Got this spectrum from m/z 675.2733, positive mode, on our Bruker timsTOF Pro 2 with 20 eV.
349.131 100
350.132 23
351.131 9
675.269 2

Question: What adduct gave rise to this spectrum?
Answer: [2M+Na]+
Question: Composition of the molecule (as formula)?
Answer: C14H22N4O3S
Question: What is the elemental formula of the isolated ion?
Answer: C28H44N8NaO6S2+
